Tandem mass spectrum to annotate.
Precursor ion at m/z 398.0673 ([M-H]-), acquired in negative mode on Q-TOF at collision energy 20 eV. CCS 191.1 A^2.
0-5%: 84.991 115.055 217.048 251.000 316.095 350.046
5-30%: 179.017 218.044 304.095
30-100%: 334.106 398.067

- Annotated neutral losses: O2S (sulfur dioxide) to 334.106
- Elemental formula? C18H16F3NO4S
- Structure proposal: Cc1cc(C(=O)NC2CS(=O)(=O)Cc3ccccc32)ccc1OC(F)(F)F
